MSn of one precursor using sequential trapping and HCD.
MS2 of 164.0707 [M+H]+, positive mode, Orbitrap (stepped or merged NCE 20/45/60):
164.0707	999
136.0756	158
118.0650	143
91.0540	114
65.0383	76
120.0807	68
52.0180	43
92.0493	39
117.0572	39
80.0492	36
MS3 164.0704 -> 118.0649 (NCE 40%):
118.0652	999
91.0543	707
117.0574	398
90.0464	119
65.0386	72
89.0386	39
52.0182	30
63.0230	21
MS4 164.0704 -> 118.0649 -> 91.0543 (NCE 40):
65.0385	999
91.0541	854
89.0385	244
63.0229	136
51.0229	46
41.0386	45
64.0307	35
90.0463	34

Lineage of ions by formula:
C9H10NO2+ -(CH2O2)-> C8H8N+ -(CHN)-> C7H7+
1. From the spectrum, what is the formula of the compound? C9H9NO2
2. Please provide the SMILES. O=C(O)c1cncc(C2CC2)c1
3. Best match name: 5-cyclopropylnicotinic acid
